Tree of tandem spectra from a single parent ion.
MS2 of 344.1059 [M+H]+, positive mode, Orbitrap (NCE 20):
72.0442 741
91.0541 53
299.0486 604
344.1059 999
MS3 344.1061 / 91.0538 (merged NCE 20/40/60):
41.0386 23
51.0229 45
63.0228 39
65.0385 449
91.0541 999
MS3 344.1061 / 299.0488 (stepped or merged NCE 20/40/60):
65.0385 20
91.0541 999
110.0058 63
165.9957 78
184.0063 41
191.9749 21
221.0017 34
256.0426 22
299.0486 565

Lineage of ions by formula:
C17H18N3O3S+, minus C10H11N3O3S gives C7H7+
C17H18N3O3S+, minus C2H7N gives C15H11N2O3S+
{"formula": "C17H17N3O3S", "smiles": "Cc1c(C(=O)N(C)C)sc2[nH]c(=O)n(Cc3ccccc3)c(=O)c12"}
